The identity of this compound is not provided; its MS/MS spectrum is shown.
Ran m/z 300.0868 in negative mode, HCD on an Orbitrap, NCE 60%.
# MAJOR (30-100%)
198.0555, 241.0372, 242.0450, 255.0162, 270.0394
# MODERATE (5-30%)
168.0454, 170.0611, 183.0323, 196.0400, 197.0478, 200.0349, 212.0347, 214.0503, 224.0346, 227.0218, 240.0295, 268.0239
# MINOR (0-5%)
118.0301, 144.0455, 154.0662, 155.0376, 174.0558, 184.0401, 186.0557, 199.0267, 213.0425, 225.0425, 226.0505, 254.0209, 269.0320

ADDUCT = [M-H]-
FORMULA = C16H15NO5
CLASS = Organoheterocyclic compounds > Quinolines and derivatives > Benzoquinolines
SMILES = COc1cc2c(c(O)c1OC)c(=O)c1cccc(O)c1n2C
NAME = 1,5-dihydroxy-2,3-dimethoxy-10-methyl-9-acridone
